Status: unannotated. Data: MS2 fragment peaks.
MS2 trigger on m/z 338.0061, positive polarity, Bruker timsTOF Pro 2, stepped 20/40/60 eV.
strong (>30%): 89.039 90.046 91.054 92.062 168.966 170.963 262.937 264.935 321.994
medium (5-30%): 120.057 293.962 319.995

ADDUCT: [M+H]+
FRAGMENTS: 262.937 C8H8BrO3S+, 168.966 C7H6Br+, 90.046 C7H6+
FORMULA: C11H16BrNO4S
RDBE: 4
SMILES: COc1cc(C)c(Br)cc1S(=O)(=O)NCC(C)O
